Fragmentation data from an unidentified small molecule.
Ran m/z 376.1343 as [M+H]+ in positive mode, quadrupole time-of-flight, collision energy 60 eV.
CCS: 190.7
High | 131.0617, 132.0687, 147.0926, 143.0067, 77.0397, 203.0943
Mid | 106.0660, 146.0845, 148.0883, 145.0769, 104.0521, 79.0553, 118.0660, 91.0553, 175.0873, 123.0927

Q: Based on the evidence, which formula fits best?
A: C18H19ClFN5O
Q: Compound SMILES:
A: Cc1nn(C)c(C)c1-c1cc(C(=O)N(C)Cc2ccc(F)cc2Cl)[nH]n1
